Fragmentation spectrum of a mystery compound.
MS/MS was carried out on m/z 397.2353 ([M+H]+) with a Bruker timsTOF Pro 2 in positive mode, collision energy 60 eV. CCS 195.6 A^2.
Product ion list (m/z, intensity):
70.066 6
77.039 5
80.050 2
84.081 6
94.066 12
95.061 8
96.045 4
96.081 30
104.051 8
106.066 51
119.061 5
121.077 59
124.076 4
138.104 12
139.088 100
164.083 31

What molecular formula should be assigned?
C21H28N6O2
SMILES:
c1nc2c([nH]1)CCC(NC(=O)NC1CCN(CC(=O)Nc3ccccc3)CC1)C2
